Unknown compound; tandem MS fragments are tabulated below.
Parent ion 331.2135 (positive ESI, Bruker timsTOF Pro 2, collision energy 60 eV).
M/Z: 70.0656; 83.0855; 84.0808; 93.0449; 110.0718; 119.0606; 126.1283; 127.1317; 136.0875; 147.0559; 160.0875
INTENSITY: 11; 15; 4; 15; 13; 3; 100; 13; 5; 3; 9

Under [M+H]+, neutral M equals 331.2135 - 1.0073 = 330.2062 Da.
Accurate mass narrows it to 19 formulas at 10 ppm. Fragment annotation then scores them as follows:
C18H26N4O2 +2.0 ppm, 93%
C16H31N2O3P -3.0 ppm, 90%
C13H24F2N8 -9.0 ppm, 89%
Note: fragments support C18H26N4O2 best. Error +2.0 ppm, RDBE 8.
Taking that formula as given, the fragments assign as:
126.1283 C8H16N+, loss of C10H11N3O2
110.0718 C5H8N3+, loss of C13H19NO2
93.0449 C5H5N2+, loss of C13H22N2O2
83.0855 C6H11+, loss of C12H16N4O2
70.0656 C4H8N+, loss of C14H19N3O2; pyrrolinium (proline/pyrrolidine immonium)
Cleaved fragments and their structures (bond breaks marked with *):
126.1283 *C(C)N1C(C)CCC1C
110.0718 *Nc1ccc(N*)nc1
83.0855 *C(C)CCC(*)C
Pretty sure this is CC1CCC(C)N1C(C)C(=O)Nc1ccc(NC(=O)C2CC2)nc1 - formula checks out as C18H26N4O2.
